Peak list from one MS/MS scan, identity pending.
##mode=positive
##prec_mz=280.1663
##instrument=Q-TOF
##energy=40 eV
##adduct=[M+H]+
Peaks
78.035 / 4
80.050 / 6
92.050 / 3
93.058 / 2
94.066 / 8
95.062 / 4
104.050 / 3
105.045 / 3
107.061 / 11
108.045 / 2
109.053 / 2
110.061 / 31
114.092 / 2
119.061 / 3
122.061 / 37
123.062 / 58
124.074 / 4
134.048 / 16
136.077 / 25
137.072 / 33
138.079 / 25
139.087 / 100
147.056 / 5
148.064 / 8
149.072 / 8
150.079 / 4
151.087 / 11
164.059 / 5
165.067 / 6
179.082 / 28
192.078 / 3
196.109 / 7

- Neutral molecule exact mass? 279.1583
- Anyone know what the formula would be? C14H21N3O3
- Unsaturation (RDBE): 6
- Write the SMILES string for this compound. c1c(CNC(=O)CNC(=O)C(C)(C)C)ccnc1OC
- What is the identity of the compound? N-({[(2-methoxypyridin-4-yl)methyl]carbamoyl}methyl)-2,2-dimethylpropanamide
